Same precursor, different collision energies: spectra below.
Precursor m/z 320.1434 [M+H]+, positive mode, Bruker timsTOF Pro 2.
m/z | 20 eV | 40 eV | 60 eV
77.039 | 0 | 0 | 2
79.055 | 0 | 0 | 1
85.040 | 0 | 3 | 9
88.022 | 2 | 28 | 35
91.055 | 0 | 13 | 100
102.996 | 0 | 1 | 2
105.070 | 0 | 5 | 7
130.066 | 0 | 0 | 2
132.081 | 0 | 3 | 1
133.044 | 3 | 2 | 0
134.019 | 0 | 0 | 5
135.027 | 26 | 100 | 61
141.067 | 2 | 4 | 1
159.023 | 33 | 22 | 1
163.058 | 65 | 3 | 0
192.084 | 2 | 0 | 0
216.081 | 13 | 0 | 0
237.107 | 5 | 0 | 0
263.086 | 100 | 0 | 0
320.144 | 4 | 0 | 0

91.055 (C7H7+) becomes the base peak at high energy, while 263.086 (C13H15N2O2S+) holds that role at low energy.
Formula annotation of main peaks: 263.086 C13H15N2O2S+, 163.058 C10H11S+, 135.027 C8H7S+, 91.055 C7H7+, 88.022 C3H6NS+. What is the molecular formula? C16H21N3O2S. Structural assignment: C=CCNC(=O)NC(=O)CN1CCSCC1c1ccccc1.
